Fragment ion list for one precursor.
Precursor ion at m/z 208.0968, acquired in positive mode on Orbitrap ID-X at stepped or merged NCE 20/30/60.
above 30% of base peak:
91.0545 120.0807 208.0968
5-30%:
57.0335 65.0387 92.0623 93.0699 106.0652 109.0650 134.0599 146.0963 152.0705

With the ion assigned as [M+H]+, the free molecule has mass 208.0968 - 1.0073 = 207.0895.
Even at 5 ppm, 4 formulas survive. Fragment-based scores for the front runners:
C11H13NO3 -0.1 ppm, 100%
C9H15F2NS +0.9 ppm, 13%
C5H14N5O2P +4.9 ppm, 95%
The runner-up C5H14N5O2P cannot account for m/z 146.0963, which C11H13NO3 explains as C10H12N+.
Chosen: C11H13NO3. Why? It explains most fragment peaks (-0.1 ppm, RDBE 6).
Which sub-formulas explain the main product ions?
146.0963 C10H12N+, loss of CH2O3
134.0599 C8H8NO+, loss of C3H6O2 (methyl acetate or propionic acid)
120.0807 C8H10N+, loss of C3H4O3
93.0699 C7H9+, loss of C4H5NO3
92.0623 C7H8+, loss of C4H6NO3
91.0545 C7H7+, loss of C4H7NO3
57.0335 C3H5O+, loss of C8H9NO2
Substructure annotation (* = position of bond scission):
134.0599 *C(=O)N(*)c1cccc(C)c1
120.0807 *CN(*)c1cccc(C)c1
93.0699 *c1cccc(C)c1
92.0623 *c1cccc(C)c1
Ontology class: Benzenoids > Benzene and substituted derivatives > Toluenes
This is Toloxatone (C11H13NO3): Cc1cccc(N2CC(CO)OC2=O)c1
